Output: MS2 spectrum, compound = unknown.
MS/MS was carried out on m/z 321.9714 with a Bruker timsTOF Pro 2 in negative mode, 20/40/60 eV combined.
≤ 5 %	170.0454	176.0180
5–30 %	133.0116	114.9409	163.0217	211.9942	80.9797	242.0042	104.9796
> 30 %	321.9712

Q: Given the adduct [M-H]-, what is the neutral mass? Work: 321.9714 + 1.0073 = 322.9787 Da.
Candidates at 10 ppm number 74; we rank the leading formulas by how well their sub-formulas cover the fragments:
C11H11Cl2NO4S +0.3 ppm, 100%
C10H11ClNO5PS +0.8 ppm, 100%
C8H10N3O5PS2 -3.9 ppm, 100%
C9H10ClN3O4S2 -4.5 ppm, 100%
Fragments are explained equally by C11H11Cl2NO4S and C8H10N3O5PS2; identified formula C11H11Cl2NO4S (+0.3 ppm, RDBE 6).
Key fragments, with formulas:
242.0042 C10H9ClNO2S-, loss of CHClO2
211.9942 C9H7ClNOS-, loss of C2H3ClO3
170.0454 C7H8NO4-, loss of C4H2Cl2S
114.9409 C4ClS-, loss of C7H10ClNO4
80.9797 C4HS-, loss of C7H9Cl2NO4
Structural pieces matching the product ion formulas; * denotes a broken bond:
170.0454 *C(=O)NC1(C(=O)O)CCOCC1
The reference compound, O=C(NC1(C(=O)O)CCOCC1)c1cc(Cl)sc1Cl, has the formula C11H11Cl2NO4S.
